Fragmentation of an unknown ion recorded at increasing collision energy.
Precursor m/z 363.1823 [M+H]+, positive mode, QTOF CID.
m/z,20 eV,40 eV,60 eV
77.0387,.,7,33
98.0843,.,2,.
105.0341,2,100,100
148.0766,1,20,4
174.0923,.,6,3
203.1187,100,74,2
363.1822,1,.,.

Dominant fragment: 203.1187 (C12H15N2O+) at low energy, 105.0341 (C7H5O+) at high energy.
Annotate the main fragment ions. 203.1187 C12H15N2O+; 148.0766 C9H10NO+; 105.0341 C7H5O+; 77.0387 C6H5+. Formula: C21H22N4O2. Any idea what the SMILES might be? C(Cc1nc2ccccc2c(=O)[nH]1)N1CCN(C(=O)c2ccccc2)CC1. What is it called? 2-[2-(4-benzoylpiperazin-1-yl)ethyl]-3,4-dihydroquinazolin-4-one.
